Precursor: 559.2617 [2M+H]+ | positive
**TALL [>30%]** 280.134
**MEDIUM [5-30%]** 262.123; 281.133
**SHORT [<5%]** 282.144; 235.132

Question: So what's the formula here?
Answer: C15H18FNO3
Question: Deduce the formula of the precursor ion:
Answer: C30H37F2N2O6+
Question: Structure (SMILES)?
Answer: Cc1cc(F)cc(C(=O)N2CCCC(C)C2C(=O)O)c1
Question: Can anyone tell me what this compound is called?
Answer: 1-(3-fluoro-5-methylbenzoyl)-3-methylpiperidine-2-carboxylic acid
Question: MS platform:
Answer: Bruker timsTOF Pro 2
Question: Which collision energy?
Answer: 20 eV
Question: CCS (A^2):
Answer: 228.3
